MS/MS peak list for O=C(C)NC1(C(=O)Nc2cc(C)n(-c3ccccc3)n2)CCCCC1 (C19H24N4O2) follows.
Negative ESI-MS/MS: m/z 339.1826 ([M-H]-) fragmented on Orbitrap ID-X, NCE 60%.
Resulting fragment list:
above 30% of base peak: [297.1732 / 172.0885]
5-30%: [171.0804 / 166.0993 / 92.0509 / 65.0144]
